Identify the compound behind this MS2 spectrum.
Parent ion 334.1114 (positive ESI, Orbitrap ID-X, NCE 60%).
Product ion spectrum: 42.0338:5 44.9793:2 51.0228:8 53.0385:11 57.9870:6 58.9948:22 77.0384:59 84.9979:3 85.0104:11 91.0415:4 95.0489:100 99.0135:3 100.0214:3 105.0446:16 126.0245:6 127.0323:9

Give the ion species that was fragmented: [M]+. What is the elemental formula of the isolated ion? C18H16N5S+. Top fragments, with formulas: 77.0384 C6H5+. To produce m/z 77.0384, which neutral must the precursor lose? C12H11N5S. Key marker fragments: 77.0384 = phenyl. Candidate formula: C18H16N5S+. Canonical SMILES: Cc1nc(-[n+]2nc(-c3ccccc3)nn2-c2ccccc2)sc1C. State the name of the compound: Thiazolyl Blue cation.
